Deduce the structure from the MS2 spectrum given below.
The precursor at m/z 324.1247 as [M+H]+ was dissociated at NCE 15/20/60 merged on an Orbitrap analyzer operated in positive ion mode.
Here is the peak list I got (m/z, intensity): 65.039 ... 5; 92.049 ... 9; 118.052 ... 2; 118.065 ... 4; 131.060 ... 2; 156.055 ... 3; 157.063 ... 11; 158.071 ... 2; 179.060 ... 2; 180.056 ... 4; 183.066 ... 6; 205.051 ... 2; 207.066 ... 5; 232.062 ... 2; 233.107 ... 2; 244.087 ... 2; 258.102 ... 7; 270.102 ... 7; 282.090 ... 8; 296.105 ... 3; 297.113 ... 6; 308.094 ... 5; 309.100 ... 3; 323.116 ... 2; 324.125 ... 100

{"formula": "C20H13N5", "smiles": "N#Cc1c(-c2ccc(C)cc2)c(C#N)c2nc3ccccc3n2c1N", "name": "iFSP1"}
